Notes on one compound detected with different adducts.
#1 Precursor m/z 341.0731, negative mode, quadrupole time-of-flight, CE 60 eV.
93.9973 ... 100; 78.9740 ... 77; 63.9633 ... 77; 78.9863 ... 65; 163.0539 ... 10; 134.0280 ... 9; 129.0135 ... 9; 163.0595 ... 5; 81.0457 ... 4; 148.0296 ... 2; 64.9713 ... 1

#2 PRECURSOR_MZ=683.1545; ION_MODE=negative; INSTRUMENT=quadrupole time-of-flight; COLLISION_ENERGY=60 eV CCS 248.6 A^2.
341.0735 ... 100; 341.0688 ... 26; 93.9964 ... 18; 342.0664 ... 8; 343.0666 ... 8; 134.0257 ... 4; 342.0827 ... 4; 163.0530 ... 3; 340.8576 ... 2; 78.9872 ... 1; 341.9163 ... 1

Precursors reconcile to 342.0804 from 341.0731 as [M-H]-; 342.0809 from 683.1545 as [2M-H]-.
Q: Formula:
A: C15H19ClN2O3S
Q: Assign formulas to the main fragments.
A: from the [M-H]- precursor, 134.0280 C4H8NO2S-; 93.9973 CH4NO2S-; 78.9863 CH3O2S-; 78.9740 HNO2S-; 63.9633 O2S-
Q: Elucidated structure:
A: CS(=O)(=O)NC1CCN(C(=O)C2CC2c2ccc(Cl)cc2)C1
